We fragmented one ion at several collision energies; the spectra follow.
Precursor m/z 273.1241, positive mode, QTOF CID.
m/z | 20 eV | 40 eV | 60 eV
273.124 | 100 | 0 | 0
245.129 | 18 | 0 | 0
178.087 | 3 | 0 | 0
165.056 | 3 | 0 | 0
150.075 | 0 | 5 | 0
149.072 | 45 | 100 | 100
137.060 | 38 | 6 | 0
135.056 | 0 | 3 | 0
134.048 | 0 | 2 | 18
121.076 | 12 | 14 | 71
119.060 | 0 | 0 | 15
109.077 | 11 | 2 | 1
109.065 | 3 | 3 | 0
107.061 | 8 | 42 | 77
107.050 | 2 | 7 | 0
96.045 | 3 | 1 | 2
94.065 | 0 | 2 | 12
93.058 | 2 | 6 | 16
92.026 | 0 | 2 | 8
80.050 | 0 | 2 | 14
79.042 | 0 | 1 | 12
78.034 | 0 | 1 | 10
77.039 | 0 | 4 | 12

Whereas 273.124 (C15H17N2O3+) is the most intense fragment under gentle conditions, 149.072 (C8H9N2O+) prevails under harsh ones.
Q: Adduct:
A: [M+H]+
Q: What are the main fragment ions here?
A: 245.129 C14H17N2O2+, 149.072 C8H9N2O+, 137.060 C8H9O2+, 134.048 C7H6N2O+, 121.076 C7H9N2+, 119.060 C7H7N2+, 109.077 C6H9N2+, 107.061 C6H7N2+
Q: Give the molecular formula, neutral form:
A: C15H16N2O3
Q: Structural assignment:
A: COc1cccc(OCC(=O)N(C)c2cccnc2)c1
